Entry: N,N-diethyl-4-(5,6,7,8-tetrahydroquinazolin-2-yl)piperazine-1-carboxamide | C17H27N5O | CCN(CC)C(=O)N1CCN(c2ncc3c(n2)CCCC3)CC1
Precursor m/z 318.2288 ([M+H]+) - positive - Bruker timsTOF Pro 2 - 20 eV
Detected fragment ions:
318.2294:100[C17H28N5O+] 245.1402:68[C13H17N4O+] 100.0765:51[C5H10NO+] 72.0449:5[C3H6NO+]
